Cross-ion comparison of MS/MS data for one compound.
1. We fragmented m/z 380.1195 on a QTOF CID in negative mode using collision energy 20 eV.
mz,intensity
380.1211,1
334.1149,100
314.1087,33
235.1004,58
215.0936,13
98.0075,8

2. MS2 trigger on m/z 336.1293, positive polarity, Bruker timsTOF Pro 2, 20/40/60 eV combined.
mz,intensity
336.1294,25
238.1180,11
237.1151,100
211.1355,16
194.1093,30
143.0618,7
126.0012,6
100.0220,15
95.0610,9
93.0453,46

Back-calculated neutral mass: 335.1213 from 380.1195 as [M+HCOO]-; 335.1220 from 336.1293 as [M+H]+.
Formula: C15H18FN5OS
Fragments: from the [M+H]+ precursor, 237.1151 C11H14FN4O+, 211.1355 C10H16FN4+, 194.1093 C10H13FN3+, 143.0618 C6H8FN2O+, 100.0220 C4H6NS+
Smiles: C(NC(=O)Nc1ccsc1)C1CC(F)CN1Cc1cncnc1
Name: 3-{[(2S,4S)-4-fluoro-1-[(pyrimidin-5-yl)methyl]pyrrolidin-2-yl]methyl}-1-(thiophen-3-yl)urea
